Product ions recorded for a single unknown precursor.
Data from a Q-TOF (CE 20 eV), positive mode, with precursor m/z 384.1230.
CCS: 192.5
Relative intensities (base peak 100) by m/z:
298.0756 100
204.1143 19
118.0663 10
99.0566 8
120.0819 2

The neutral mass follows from [M+H]+ as 384.1230 - 1.0073 = 383.1157 Da.
Taking C19H18ClN5O2 from the 131 candidates at 10 ppm (+2.1 ppm error, RDBE 13).
Subformula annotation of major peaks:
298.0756 C16H13ClN3O+, loss of C3H6N2O
118.0663 C8H8N+, loss of C11H11ClN4O2
99.0566 C4H7N2O+, loss of C15H12ClN3O
This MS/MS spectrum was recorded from O=C1NCCN1Cc1ccccc1NCc1nnc(-c2cccc(Cl)c2)o1, which has the formula C19H18ClN5O2.
